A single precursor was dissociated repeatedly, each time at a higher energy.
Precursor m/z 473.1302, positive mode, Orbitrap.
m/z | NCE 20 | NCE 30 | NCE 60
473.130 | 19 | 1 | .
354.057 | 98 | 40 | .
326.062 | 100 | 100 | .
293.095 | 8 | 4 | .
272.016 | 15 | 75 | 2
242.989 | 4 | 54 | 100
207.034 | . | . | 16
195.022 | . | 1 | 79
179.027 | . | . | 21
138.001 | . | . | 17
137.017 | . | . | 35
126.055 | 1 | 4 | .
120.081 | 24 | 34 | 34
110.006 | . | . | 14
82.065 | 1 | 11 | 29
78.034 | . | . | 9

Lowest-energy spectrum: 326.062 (C13H16N3O3S2+) on top. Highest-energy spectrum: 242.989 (C8H7N2O3S2+) on top.
Which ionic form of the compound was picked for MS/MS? [M+H]+. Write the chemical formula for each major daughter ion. 354.057 C14H16N3O4S2+; 326.062 C13H16N3O3S2+; 272.016 C9H10N3O3S2+; 242.989 C8H7N2O3S2+; 179.027 C8H7N2OS+; 138.001 C6H4NOS+; 137.017 C6H5N2S+; 120.081 C8H10N+. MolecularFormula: C22H24N4O4S2. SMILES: Cc1nc(-c2cc(S(=O)(=O)N3CCC(C(=O)N4CCc5ccccc54)CC3)c(C)s2)no1.
